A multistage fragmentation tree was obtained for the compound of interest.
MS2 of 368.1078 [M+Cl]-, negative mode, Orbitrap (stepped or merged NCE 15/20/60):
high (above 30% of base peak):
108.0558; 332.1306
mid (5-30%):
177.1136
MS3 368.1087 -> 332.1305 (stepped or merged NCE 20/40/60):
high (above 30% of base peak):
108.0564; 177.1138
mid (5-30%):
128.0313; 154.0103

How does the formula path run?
C16H17ClF2N5O- -(ClH)-> C16H16F2N5O-
- Neutral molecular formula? C16H17F2N5O
- Structure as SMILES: Cc1ccc(N2CCN(C(=O)Nc3cc(F)cc(F)c3)CC2)nn1
